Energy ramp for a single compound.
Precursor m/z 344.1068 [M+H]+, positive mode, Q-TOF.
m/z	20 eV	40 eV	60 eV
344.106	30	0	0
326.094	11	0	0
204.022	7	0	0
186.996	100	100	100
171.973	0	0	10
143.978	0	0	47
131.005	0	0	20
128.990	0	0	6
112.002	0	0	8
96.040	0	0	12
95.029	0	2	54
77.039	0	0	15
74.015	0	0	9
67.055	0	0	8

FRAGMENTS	326.094 C16H18ClFNO3+, 186.996 C8H5ClFO2+, 143.978 C6H2ClFO+, 131.005 C6H5ClF+, 95.029 C6H4F+, 77.039 C6H5+
FORMULA	C16H19ClFNO4
SMILES	COc1cc(F)c(C(=O)NC2CC(O)C23CCOCC3)c(Cl)c1
